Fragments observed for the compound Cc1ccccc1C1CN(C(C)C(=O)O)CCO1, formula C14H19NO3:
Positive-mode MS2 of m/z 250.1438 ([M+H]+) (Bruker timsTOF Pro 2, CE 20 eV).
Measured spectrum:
1) 88.076   5
2) 116.070   4
3) 145.102   3
4) 146.097   28
5) 160.112   5
6) 177.115   100
7) 204.138   10
8) 250.144   69
